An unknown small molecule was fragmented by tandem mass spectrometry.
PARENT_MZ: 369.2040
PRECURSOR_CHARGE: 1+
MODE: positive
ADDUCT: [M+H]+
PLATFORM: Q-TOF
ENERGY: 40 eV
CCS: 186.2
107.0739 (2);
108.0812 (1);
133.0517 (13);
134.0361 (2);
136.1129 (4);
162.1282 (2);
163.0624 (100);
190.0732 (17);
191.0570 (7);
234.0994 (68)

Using [M+H]+, the arithmetic 369.2040 - 1.0073 gives 368.1967 Da for M.
Formula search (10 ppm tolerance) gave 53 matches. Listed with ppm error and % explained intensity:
C16H25FN6O3 -1.3 ppm, 100%
C19H24N6O2 +1.8 ppm, 100%
C17H29N4O3P -2.7 ppm, 100%
C14H25ClN10 +4.1 ppm, 100%
C18H28N2O6 +5.4 ppm, 100%
Both C19H24N6O2 and C14H25ClN10 annotate the same product ions, yet the formula is C19H24N6O2 (+1.8 ppm, RDBE 11).
Annotated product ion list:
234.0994 C10H12N5O2+, loss of C9H13N
191.0570 C8H7N4O2+, loss of C11H18N2
190.0732 C8H8N5O+, loss of C11H17NO
163.0624 C7H7N4O+, loss of C12H18N2O
136.1129 C9H14N+, loss of C10H11N5O2
133.0517 C6H5N4+, loss of C13H20N2O2
Structural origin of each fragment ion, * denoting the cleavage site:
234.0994 *CCNC(=O)Cn1cnc2c(cnn2C)c1=O
191.0570 *C(=O)Cn1cnc2c(cnn2C)c1=O
163.0624 *Cn1cnc2c(cnn2C)c1=O
136.1129 *N(CC)c1ccccc1C
Verdict: N-{2-[ethyl(2-methylphenyl)amino]ethyl}-2-{1-methyl-4-oxo-1H,4H,5H-pyrazolo[3,4-d]pyrimidin-5-yl}acetamide, formula C19H24N6O2, SMILES CCN(CCNC(=O)Cn1cnc2c(cnn2C)c1=O)c1ccccc1C.
